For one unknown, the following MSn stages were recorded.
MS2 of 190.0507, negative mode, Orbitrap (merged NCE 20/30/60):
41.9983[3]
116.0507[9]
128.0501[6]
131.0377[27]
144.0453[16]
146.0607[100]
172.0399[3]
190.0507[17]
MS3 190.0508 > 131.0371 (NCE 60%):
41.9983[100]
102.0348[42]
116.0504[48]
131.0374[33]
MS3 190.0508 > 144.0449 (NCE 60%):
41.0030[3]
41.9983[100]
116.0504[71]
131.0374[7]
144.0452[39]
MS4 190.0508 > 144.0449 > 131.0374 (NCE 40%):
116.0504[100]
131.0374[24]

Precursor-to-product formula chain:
C10H8NO3- -(C2H3O2)-> C8H5NO-
C10H8NO3- -(CH2O2)-> C9H6NO- -(CH)-> C8H5NO-
1. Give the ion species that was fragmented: [M-H]-
2. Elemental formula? C10H9NO3
3. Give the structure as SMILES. O=C(O)CC1C(=O)Nc2ccccc21
4. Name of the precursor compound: Oxindole-3-acetic acid
